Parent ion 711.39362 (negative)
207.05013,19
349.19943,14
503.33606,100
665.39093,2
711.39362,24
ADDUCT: [M+HCOO]-
FORMULA: C36H58O11
FRAGMENTS: 503.33606 C30H47O6-; 349.19943 C20H29O5-; 207.05013 C7H11O7-
CLASS: Prenol lipids / Triterpenoids
GROUPS: ester, alcohol, glycoside
SMILES: CC1(C)CCC2(C(=O)OC3OC(CO)C(O)C(O)C3O)CCC3(C)C(=CCC4C5(C)CC(O)C(O)C(C)(C)C5C(O)CC43C)C2C1O
INSTRUMENT: Orbitrap ID-X
COLLISION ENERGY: NCE 20%
